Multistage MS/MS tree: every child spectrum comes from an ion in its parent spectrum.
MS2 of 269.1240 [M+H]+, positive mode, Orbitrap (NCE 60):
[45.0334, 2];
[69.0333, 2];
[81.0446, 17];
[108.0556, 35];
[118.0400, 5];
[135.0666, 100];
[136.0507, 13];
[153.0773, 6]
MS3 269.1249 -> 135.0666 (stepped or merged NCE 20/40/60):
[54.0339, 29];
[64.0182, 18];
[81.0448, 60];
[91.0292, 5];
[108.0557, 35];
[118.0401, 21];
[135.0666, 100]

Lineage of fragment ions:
C11H17N4O4+ -(C5H10O4)-> C6H7N4+
Formula: C11H16N4O4. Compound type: Imidazodiazepines. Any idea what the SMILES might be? C1(n2cnc3c2NC=NCC3O)CC(O)C(CO)O1. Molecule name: pentostatin.
